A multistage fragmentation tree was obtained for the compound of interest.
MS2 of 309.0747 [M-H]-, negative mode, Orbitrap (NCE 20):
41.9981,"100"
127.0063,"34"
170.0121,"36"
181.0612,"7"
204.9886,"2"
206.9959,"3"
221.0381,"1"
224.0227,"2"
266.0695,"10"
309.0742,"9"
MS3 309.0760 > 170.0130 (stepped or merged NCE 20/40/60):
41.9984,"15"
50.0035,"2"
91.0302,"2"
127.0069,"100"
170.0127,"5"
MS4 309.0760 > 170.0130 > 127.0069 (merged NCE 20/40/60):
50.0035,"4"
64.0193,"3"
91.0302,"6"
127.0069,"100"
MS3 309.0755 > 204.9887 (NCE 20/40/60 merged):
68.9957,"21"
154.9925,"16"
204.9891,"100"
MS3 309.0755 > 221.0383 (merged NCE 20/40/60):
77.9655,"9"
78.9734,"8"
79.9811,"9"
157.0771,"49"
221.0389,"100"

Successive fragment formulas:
C13H14ClN4O3- -(C7H9NO2)-> C6H5ClN3O- -(CHNO)-> C5H4ClN2-
Chemical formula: C13H15ClN4O3
Compound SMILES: CC(C)N1C(=O)CC(NC(=O)Nc2cncc(Cl)c2)C1=O
